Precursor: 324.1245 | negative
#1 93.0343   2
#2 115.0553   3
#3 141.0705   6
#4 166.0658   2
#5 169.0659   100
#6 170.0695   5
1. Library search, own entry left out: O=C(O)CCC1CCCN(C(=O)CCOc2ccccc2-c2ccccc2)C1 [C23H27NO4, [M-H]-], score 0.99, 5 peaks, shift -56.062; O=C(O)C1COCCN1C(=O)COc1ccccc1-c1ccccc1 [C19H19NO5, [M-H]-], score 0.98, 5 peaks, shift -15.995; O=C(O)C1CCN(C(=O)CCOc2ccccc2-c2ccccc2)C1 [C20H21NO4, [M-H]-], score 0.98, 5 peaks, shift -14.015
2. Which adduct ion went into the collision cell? [M-H]-
3. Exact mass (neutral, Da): 325.1314
4. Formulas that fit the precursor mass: C19H19NO4 (+1.1 ppm), C12H25ClN3O3P (-1.3 ppm), C13H21F2NO6 (-5.9 ppm), C9H21Cl2N9 (+6.4 ppm), C12H24NO7P (+8.4 ppm); 46 CHNOPSFCl formulas within 10 ppm
5. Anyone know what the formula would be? C19H19NO4
6. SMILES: C(=O)(COc1ccccc1-c1ccccc1)N1CCC(C(=O)O)C1
7. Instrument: Bruker timsTOF Pro 2
8. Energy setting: 60 eV
9. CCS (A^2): 192.3
